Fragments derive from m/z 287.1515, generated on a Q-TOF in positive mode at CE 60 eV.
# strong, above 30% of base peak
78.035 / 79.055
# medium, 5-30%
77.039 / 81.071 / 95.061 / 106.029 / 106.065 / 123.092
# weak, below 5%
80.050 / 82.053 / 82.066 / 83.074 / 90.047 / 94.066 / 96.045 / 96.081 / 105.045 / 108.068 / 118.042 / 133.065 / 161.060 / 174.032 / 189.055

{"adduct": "[M+H]+", "formula": "C15H18N4O2", "groups": "amide, pyridine", "smiles": "Cc1nc(C2(NC(=O)c3ccccn3)CCCCC2)no1", "name": "N-[1-(5-methyl-1,2,4-oxadiazol-3-yl)cyclohexyl]pyridine-2-carboxamide"}
